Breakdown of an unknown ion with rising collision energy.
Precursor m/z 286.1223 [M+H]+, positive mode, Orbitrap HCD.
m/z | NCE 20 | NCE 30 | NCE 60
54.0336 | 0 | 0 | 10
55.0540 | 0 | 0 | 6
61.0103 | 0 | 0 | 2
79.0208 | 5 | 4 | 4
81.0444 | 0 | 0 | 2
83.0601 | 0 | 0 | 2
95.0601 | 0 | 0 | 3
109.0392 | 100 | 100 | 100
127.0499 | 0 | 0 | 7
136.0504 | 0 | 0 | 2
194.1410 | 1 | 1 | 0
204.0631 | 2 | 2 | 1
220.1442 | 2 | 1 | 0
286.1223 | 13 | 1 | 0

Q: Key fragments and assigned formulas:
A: 109.0392 C5H5N2O+
Q: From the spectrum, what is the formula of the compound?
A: C12H19N3O3S
Q: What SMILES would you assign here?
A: CCCN(C(=O)c1ccnn1C)C1CCS(=O)(=O)C1
Q: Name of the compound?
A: N-(1,1-dioxo-1lambda6-thiolan-3-yl)-1-methyl-N-propyl-1H-pyrazole-5-carboxamide
